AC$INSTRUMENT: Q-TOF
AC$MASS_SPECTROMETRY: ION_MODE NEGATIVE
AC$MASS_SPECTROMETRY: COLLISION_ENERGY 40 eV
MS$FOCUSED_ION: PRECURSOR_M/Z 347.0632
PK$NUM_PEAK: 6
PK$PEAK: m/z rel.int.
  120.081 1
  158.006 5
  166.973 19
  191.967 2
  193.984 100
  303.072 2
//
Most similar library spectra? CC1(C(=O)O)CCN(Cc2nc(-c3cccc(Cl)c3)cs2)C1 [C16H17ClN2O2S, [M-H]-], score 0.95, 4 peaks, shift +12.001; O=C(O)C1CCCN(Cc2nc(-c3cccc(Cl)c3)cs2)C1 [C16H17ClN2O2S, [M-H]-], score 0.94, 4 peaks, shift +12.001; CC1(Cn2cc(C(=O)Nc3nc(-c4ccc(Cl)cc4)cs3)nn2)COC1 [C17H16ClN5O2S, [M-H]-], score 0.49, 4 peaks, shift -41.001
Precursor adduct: [M-H]-
Determine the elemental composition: C17H17ClN2O2S
Precursor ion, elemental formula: C17H16ClN2O2S-
Identify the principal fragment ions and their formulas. 193.984 C9H5ClNS-, 158.006 C9H4NS-
What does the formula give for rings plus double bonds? 10
Can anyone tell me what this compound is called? 7-{[4-(3-chlorophenyl)-1,3-thiazol-2-yl]methyl}-7-azabicyclo[2.2.1]heptane-2-carboxylic acid
Output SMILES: O=C(O)C1CC2CCC1N2Cc1nc(-c2cccc(Cl)c2)cs1
